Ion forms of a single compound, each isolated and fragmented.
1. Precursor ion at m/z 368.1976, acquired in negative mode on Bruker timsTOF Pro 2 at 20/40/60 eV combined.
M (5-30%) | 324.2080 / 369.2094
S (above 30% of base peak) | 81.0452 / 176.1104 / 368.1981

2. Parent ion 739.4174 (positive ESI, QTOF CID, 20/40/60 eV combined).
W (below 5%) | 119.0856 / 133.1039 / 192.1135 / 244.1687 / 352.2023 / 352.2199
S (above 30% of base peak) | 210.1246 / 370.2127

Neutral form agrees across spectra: 369.2049 from 368.1976 as [M-H]-; 369.2051 from 739.4174 as [2M+H]+.
FORMULA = C21H27N3O3
FRAGMENTS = from the [M-H]- precursor, 324.2080 C20H26N3O-; 81.0452 C4H5N2-
SMILES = Cc1cc(C)cc(CCC(=O)N2CCC(n3ncc(C(=O)O)c3C)CC2)c1
